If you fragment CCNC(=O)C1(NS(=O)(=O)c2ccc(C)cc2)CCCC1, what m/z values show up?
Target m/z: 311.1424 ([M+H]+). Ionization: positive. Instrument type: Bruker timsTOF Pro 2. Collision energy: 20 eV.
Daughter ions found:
abundant (30-100%): 238.0901,140.1078,84.0811
less abundant (5-30%): 311.1434,265.1375,240.0877,172.0432,155.0168,72.0445
low abundance (0-5%): 139.0229,95.0497
Collision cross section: 170.0
